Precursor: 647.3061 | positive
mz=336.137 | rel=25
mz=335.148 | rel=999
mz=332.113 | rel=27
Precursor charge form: [2M+Na]+. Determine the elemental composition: C17H20N4O2. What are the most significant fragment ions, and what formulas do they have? 335.148 C17H20N4NaO2+. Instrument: Bruker timsTOF Pro 2. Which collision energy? stepped 20/40/60 eV. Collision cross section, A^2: 246.5.
